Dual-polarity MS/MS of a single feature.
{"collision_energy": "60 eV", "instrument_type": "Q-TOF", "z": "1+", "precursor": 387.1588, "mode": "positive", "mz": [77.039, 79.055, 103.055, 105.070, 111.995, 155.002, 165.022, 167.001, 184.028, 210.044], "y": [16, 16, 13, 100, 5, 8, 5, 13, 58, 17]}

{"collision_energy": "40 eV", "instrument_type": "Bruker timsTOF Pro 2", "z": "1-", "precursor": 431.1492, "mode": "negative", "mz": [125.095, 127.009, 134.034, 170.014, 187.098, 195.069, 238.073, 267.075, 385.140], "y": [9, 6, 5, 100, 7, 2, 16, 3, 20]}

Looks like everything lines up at 386.1515 from 387.1588 as [M+H]+, 386.1510 from 431.1492 as [M+HCOO]- neutral.
Question: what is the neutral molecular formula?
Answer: C20H23ClN4O2
Question: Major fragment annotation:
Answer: from the [M+HCOO]- precursor, 238.073 C11H13ClN3O-, 170.014 C6H5ClN3O-, 134.034 C6H4N3O-, 127.009 C5H4ClN2-
Question: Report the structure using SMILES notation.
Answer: Cc1ccc(CNC(=O)C2CCN(c3ncc(C(N)=O)cc3Cl)CC2)cc1
Question: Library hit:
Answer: 5-chloro-6-(4-{[(4-methylphenyl)methyl]carbamoyl}piperidin-1-yl)pyridine-3-carboxamide
